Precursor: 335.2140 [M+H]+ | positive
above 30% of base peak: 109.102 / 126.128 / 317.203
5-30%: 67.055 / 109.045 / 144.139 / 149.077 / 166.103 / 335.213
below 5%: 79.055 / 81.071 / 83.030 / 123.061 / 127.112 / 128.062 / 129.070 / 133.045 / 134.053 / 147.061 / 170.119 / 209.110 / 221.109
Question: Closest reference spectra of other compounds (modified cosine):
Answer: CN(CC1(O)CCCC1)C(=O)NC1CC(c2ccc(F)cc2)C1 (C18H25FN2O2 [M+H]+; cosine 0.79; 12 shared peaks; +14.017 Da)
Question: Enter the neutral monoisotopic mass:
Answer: 334.2057
Question: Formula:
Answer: C19H27FN2O2
Question: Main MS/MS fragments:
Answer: 317.203 C19H26FN2O+, 126.128 C8H16N+, 109.102 C8H13+
Question: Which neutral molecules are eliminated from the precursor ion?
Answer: H2O (water) to 317.203
Question: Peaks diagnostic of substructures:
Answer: 109.045 = fluorobenzyl
Question: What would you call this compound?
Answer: 1-{2-[(1RS,2RS)-2-hydroxycyclohexyl]ethyl}-3-[(1r,3r)-3-(2-fluorophenyl)cyclobutyl]urea
Question: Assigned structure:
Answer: c1ccc(F)c(C2CC(NC(=O)NCCC3CCCCC3O)C2)c1
Question: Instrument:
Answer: Bruker timsTOF Pro 2
Question: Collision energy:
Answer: stepped 20/40/60 eV
Question: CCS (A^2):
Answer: 187.9
